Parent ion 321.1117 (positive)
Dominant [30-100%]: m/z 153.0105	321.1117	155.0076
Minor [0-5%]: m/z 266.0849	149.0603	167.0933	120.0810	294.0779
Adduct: [M+H]+
Formulas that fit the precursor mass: C15H17ClN4O2 (+1.3 ppm), C10H22FO8P (+2.5 ppm), C9H22Cl2N4O4 (+8.2 ppm); 71 CHNOPSFCl formulas within 10 ppm
Predicted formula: C15H17ClN4O2
How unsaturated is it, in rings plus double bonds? 9
Deduced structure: Cc1ccc(C(=O)N2CCCCC2c2nc(=O)[nH][nH]2)c(Cl)c1
MS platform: Bruker timsTOF Pro 2
Which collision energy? 20 eV
CCS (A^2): 171.1
